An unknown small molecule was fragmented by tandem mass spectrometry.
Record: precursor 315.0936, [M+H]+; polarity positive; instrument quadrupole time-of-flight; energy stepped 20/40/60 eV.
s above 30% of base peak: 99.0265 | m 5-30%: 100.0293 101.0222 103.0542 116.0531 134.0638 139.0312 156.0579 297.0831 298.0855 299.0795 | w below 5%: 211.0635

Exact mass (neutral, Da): 314.0856. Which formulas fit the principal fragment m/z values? 297.0831 C14H18ClN2OS+, 139.0312 C8H8Cl+, 134.0638 C5H12NOS+, 116.0531 C5H10NS+, 99.0265 C5H7S+. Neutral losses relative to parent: H2O (water) to 297.0831. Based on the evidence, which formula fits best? C14H19ClN2O2S. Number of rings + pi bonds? 6. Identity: 1-[2-(2-chlorophenyl)ethyl]-3-[(3-hydroxythiolan-3-yl)methyl]urea. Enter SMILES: C(Cc1ccccc1Cl)NC(=O)NCC1(O)CCSC1.
